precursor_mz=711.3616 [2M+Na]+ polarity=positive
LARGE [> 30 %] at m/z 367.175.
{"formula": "C18H24N4O3", "instrument": "Bruker timsTOF Pro 2", "collision_energy": "40 eV", "ccs": "265.4"}
